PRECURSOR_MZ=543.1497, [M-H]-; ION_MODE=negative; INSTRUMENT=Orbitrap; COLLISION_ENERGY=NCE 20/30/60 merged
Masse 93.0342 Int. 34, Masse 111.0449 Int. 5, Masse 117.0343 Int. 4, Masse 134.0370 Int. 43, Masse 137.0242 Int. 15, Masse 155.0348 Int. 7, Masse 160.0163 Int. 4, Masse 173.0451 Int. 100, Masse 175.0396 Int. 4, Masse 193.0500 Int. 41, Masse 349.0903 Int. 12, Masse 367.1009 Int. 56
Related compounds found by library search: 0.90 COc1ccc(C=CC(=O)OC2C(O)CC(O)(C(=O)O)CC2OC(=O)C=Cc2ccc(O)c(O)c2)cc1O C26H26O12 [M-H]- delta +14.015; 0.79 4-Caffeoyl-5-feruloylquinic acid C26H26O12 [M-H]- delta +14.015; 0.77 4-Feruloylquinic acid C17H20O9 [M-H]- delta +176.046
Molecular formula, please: C27H28O12
Fragment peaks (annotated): 367.1009 C17H19O9-; 193.0500 C10H9O4-; 173.0451 C7H9O5-; 155.0348 C7H7O4-; 137.0242 C7H5O3-; 134.0370 C8H6O2-; 111.0449 C6H7O2-; 93.0342 C6H5O-
Q: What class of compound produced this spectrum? Organic oxygen compounds > Organooxygen compounds > Alcohols and polyols
Substance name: 4,5-Diferuloylquinic acid
Structure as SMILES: COc1cc(C=CC(=O)OC2CC(O)(C(=O)O)CC(O)C2OC(=O)C=Cc2ccc(O)c(OC)c2)ccc1O
Anyone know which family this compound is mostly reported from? Asteraceae
